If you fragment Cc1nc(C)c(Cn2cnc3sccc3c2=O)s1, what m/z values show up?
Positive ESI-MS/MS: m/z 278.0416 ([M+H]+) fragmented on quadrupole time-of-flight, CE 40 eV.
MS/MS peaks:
strong (>30%): 126.038 [C6H8NS+] 127.045 [C6H9NS+]
medium (5-30%): 85.011 153.012 [C6H5N2OS+] 192.060 135.002 [C6H3N2S+] 203.028
weak (<5%): 68.050 204.035 168.989 278.042 [C12H12N3OS2+] 151.033
Ion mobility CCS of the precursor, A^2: 162.9
